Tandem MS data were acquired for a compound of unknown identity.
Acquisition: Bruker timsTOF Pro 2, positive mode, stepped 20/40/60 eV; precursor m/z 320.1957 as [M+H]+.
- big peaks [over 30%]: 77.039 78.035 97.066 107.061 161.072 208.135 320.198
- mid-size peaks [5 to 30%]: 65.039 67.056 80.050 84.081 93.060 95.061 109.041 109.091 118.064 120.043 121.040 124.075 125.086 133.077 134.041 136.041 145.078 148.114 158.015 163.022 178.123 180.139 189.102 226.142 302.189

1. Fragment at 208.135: C12H18NO2+
2. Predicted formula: C17H25N3O3
3. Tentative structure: O=C(Nc1ccccn1)C1CCCN(CC2(O)CCOCC2)C1
4. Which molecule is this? 1-[(4-hydroxyoxan-4-yl)methyl]-N-(pyridin-2-yl)piperidine-3-carboxamide
